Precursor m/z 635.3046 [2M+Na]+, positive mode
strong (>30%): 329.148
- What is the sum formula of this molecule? C16H22N2O4
- MS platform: Bruker timsTOF Pro 2
- Energy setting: 40 eV
- Collision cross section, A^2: 249.1
